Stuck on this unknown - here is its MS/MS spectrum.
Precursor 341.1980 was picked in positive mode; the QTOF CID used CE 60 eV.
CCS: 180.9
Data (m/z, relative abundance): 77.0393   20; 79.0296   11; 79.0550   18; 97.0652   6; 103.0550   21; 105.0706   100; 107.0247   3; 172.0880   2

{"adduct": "[M+H]+", "formula": "C19H24N4O2", "groups": "amide; secondary amine; benzene ring", "smiles": "CC(NC1(CNC(=O)c2cnccn2)CCOCC1)c1ccccc1"}
